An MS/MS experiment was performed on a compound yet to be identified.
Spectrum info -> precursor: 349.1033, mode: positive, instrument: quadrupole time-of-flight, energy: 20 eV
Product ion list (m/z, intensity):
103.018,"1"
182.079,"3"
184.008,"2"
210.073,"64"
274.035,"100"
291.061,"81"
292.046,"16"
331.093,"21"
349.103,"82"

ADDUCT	[M+H]+
FORMULA	C14H18F2N2O4S
SMILES	CC(CO)NS(=O)(=O)c1ccc(C(=O)N2CC(F)C(F)C2)cc1
NAME	4-[(3R,4S)-3,4-difluoropyrrolidine-1-carbonyl]-N-(1-hydroxypropan-2-yl)benzene-1-sulfonamide
